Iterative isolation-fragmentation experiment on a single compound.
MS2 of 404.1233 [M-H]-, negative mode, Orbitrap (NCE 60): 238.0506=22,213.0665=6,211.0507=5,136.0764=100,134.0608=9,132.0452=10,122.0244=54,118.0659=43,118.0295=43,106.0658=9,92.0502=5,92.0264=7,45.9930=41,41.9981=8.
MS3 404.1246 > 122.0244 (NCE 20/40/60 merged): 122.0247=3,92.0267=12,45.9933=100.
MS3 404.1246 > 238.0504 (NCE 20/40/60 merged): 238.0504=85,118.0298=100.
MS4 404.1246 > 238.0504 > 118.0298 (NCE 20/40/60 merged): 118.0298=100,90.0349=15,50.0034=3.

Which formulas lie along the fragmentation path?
C22H18N3O5- -(C16H14N2O3)-> C6H4NO2-
C22H18N3O5- -(C8H10N2O2)-> C14H8NO3- -(C7H4O2)-> C7H4NO-
- Molecular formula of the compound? C22H19N3O5
- What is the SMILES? O=C(Nc1ccccc1C(=O)Nc1ccc(CCO)cc1)c1ccc([N+](=O)[O-])cc1
